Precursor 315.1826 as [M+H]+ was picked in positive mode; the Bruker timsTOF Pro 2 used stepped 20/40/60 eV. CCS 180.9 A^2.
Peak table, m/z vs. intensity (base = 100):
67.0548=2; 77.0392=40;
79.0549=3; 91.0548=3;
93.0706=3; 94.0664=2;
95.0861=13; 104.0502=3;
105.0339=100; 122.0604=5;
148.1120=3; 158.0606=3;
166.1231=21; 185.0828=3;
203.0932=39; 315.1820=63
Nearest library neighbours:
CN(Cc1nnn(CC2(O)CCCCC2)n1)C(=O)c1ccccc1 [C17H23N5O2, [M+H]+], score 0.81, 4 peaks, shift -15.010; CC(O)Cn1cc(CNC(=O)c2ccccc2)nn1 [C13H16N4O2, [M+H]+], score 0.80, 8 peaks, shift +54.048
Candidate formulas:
C15H27N2O3P (-1.9 ppm), C17H22N4O2 (+3.3 ppm), C17H30OS2 (+4.8 ppm), C12H20F2N8 (-8.2 ppm); 27 CHNOPSFCl formulas within 10 ppm
Best-fit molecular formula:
C17H22N4O2
Product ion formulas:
203.0932 C10H11N4O+; 122.0604 C7H8NO+; 105.0339 C7H5O+; 95.0861 C7H11+; 77.0392 C6H5+
Indicative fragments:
105.0339 = benzoyl, 77.0392 = phenyl
Please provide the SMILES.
O=C(NCc1cn(C2CCCCCC2O)nn1)c1ccccc1
